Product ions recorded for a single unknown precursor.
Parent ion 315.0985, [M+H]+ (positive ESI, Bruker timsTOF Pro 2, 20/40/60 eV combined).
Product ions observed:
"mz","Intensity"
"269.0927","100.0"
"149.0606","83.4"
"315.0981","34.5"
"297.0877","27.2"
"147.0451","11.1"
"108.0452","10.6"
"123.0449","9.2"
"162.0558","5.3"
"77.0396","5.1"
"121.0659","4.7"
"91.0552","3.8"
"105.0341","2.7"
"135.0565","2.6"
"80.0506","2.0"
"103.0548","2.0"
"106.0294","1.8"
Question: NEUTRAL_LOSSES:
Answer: H2O (water) to 297.0877; CH2O2 (formic acid (or H2O + CO)) to 269.0927
Question: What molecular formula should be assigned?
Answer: C16H14N2O5
Question: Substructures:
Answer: carboxylic acid, amide, benzene ring, pyridine
Question: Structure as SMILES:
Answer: O1CCOc2ccc(CNC(=O)c3ccc(C(=O)O)nc3)cc21
Question: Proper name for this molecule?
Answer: 5-{[(2,3-dihydro-1,4-benzodioxin-6-yl)methyl]carbamoyl}pyridine-2-carboxylic acid
